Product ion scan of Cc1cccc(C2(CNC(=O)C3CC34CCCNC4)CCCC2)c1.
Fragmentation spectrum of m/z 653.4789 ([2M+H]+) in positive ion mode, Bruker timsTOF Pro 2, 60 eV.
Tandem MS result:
# s (>30%)
96.082 [C6H10N+] 327.244 [C21H31N2O+]
# m (5-30%)
105.071 [C8H9+] 138.092 [C8H12NO+] 173.133 [C13H17+] 190.160 [C13H20N+] 232.170 [C15H22NO+] 298.217 [C20H28NO+]
# w (<5%)
81.058 [C5H7N+] 84.081 [C5H10N+] 244.171 [C16H22NO+]
